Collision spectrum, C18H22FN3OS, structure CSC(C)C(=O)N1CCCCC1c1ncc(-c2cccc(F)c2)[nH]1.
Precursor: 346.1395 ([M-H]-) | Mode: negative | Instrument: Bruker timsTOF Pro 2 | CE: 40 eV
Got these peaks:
161.052, 0.04 "C9H6FN2-"
174.060, 0.06 "C10H7FN2-"
200.075, 0.14 "C12H9FN2-"
211.068, 0.04 "C13H8FN2-"
213.083, 0.09 "C13H10FN2-"
227.099, 0.33 "C14H12FN2-"
244.125, 1.00 "C14H15FN3-"
Collision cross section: 194.2
